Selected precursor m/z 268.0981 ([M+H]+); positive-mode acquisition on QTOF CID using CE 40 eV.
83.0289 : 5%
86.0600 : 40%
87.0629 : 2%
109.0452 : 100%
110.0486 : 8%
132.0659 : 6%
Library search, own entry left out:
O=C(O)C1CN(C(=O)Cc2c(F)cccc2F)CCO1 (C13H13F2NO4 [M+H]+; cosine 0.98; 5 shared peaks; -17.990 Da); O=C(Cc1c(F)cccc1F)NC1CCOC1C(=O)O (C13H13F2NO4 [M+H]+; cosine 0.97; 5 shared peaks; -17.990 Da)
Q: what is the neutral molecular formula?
C13H14FNO4
Looking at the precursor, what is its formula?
C13H15FNO4+
Major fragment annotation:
132.0659 C5H10NO3+, 109.0452 C7H6F+, 86.0600 C4H8NO+
What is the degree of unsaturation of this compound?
7
Which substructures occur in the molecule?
carboxylic acid; amide; benzene ring; morpholine; aryl fluoride
SMILES:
O=C(Cc1cccc(F)c1)N1CCOC(C(=O)O)C1
